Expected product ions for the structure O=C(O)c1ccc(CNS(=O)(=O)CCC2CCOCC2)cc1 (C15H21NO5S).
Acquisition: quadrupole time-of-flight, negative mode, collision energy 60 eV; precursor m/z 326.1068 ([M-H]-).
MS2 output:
**major** 79.980 [H2NO2S-]	78.972 [HNO2S-]
**moderate** 192.070 [C7H14NO3S-]
**minor** 61.969 [NOS-]
